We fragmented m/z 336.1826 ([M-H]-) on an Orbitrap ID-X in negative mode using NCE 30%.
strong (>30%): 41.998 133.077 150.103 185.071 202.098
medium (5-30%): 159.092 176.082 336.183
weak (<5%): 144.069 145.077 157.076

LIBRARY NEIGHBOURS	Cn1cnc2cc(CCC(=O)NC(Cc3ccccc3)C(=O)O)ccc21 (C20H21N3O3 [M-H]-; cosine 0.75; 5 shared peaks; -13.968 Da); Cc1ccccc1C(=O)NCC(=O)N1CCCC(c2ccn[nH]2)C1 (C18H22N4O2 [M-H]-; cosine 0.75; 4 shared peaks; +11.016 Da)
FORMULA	C19H23N5O
SMILES	CCc1nc2ccccc2n1CC(=O)N1CCCCC1c1ncc[nH]1
